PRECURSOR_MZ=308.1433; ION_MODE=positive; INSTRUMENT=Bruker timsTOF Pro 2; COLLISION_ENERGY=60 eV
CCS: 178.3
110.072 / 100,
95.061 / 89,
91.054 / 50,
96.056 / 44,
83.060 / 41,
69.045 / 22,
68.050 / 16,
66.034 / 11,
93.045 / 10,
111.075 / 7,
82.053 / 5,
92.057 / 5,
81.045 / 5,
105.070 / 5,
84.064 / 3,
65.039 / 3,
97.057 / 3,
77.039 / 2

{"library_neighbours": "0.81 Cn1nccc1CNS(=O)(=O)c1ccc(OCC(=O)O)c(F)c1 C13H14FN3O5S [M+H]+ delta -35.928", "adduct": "[M+H]+", "candidate_formulas": "C8H21N9S2 (-0.4 ppm), C13H15F2N7 (+1.1 ppm), C15H21N3O2S (+1.9 ppm); 32 CHNOPSFCl formulas within 10 ppm", "formula": "C15H21N3O2S", "fragments": "110.072 C5H8N3+, 96.056 C4H6N3+, 95.061 C5H7N2+, 83.060 C4H7N2+, 69.045 C3H5N2+", "diagnostic_ions": "77.039 = phenyl", "smiles": "Cn1cc(CNS(=O)(=O)c2ccccc2C(C)(C)C)cn1"}
